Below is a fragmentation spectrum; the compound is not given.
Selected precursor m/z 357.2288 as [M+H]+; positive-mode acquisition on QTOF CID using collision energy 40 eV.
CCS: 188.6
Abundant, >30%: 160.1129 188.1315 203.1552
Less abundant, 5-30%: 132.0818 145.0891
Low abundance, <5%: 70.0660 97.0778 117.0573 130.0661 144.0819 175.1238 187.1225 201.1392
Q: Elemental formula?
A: C20H28N4O2
Q: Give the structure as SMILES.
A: Cc1cccc(C)c1N1CCN(Cc2nnc(C3CCCOC3)o2)CC1
